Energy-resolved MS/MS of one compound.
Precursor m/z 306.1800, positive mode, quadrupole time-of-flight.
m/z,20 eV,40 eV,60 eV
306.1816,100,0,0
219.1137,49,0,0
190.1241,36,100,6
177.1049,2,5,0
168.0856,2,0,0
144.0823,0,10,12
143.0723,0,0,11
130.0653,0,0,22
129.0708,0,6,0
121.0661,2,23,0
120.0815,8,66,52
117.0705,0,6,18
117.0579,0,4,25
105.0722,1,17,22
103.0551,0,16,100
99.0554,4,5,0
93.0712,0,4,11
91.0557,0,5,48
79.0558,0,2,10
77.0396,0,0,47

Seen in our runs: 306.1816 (C16H24N3O3+) tops the low-energy scan, 103.0551 (C8H7+) tops the high-energy scan.
Adduct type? [M+H]+
What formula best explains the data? C16H23N3O3
Predicted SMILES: CC(=O)NCC(=O)NC(CN1CCOCC1)c1ccccc1
What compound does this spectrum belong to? 2-acetamido-N-[2-(morpholin-4-yl)-1-phenylethyl]acetamide
